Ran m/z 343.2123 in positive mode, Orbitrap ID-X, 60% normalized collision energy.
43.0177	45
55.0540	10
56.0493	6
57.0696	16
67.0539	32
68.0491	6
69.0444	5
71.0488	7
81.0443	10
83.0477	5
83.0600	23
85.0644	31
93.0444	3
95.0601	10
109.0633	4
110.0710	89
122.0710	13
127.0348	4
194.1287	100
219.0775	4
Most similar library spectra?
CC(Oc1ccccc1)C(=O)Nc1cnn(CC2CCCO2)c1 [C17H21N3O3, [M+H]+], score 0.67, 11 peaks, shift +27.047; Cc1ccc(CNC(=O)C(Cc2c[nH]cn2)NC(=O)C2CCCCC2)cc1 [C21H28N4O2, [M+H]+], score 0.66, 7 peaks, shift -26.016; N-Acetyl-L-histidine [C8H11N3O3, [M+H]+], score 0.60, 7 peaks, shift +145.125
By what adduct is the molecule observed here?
[M+H]+
Determine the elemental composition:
C19H26N4O2
RDBE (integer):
9
Suggested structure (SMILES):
Cc1ccc(NC(=O)C(C)Nc2cnn(CC3CCCO3)c2)cc1C
